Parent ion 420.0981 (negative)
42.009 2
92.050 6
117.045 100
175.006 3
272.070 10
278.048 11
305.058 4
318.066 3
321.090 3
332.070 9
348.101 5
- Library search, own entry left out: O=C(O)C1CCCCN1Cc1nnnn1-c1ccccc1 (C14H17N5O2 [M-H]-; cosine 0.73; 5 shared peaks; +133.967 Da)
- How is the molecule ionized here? [M-H]-
- Which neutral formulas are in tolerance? C20H16ClN7O2 (-0.1 ppm), C22H19ClF3NO2 (-0.6 ppm), C15H16ClF4N7O (+3.0 ppm), C19H29Cl2NOS2 (-3.3 ppm); 108 CHNOPSFCl formulas within 5 ppm
- Proposed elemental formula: C20H16ClN7O2
- PRECURSOR_FORMULA: C20H15ClN7O2-
- Assign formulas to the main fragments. 348.101 C20H10N7-, 278.048 C17H4N5-, 272.070 C14H6N7-
- Molecular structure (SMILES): Clc1ccc(-c2nc(N(C)CC(=O)O)ncc2-c2nnnn2-c2ccccc2)cc1
- Identity: [[4-(4-chlorophenyl)-5-(1-phenyl-1H-tetraazol-5-yl)-2-pyrimidinyl](methyl)amino]acetic acid
- Instrument: Orbitrap ID-X
- CE: NCE 30%
